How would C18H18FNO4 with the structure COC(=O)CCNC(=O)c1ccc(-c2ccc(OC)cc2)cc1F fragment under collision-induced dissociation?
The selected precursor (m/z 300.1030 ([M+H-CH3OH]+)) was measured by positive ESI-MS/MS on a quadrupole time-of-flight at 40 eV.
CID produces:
strong	229.0666 [C14H10FO2+]
medium	201.0710 [C13H10FO+]	186.0489 [C12H7FO+]	170.0543 [C12H7F+]
weak	231.0683	214.0402	158.0540 [C11H7F+]
